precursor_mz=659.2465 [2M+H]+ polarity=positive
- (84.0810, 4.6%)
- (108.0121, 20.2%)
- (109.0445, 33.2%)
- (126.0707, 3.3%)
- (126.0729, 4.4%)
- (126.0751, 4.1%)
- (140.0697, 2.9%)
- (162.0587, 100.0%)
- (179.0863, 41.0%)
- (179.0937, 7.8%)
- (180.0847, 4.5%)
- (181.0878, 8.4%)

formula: C14H20FN3O3S
fragments: 126.0707 C7H9FN+; 109.0445 C7H6F+; 84.0810 C5H10N+
diagnostic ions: 109.0445 = fluorobenzyl; 84.0810 = tetrahydropyridinium (piperidine type)
smiles: CS(=O)(=O)N1CCC(NC(=O)NCc2ccccc2F)CC1
name: 1-[(2-fluorophenyl)methyl]-3-(1-methanesulfonylpiperidin-4-yl)urea
instrument: Bruker timsTOF Pro 2
collision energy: 60 eV
ccs: 247.3
